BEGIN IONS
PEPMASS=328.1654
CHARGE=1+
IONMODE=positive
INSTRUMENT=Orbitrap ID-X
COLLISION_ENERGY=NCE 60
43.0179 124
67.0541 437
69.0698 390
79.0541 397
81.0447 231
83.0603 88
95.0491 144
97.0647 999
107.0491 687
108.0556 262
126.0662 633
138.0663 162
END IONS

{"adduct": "[M+H]+", "formula": "C18H21N3O3", "name": "(2-{4,5-dihydro-3H-spiro[1,4-benzoxazepine-2,4'-oxan]-4-yl}pyrimidin-4-yl)methanol", "smiles": "OCc1ccnc(N2Cc3ccccc3OC3(CCOCC3)C2)n1"}
